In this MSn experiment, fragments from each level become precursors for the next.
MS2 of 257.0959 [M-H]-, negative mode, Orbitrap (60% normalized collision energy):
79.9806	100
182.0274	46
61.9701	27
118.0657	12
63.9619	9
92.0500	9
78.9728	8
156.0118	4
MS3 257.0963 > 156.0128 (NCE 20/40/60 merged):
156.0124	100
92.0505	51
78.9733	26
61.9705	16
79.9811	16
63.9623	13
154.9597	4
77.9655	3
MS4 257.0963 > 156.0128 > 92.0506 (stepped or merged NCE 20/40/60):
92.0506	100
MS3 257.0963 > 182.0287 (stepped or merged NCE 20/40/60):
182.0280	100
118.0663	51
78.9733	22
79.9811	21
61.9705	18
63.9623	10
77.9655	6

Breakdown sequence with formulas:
C11H17N2O3S- -(C5H11NO)-> C6H6NO2S-
C11H17N2O3S- -(C3H9NO)-> C8H8NO2S-
formula	C11H18N2O3S
smiles	CC(O)CNC(C)c1cccc(S(N)(=O)=O)c1
name	3-[1-(2-hydroxypropylamino)ethyl]benzenesulfonamide
